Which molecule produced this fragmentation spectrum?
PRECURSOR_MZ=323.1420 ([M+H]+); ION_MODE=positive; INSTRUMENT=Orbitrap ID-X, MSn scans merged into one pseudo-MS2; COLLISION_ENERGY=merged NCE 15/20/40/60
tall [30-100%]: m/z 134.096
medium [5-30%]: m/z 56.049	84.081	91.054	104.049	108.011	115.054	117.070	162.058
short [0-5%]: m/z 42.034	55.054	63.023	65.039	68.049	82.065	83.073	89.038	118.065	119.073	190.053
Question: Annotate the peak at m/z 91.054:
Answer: C7H7+
Question: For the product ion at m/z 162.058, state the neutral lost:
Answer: C10H11NO
Question: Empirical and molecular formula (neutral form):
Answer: C16H22N2O3S
Question: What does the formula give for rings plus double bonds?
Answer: 7
Question: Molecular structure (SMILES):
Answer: CS(=O)(=O)N1CCC(C(=O)NC2(c3ccccc3)CC2)CC1
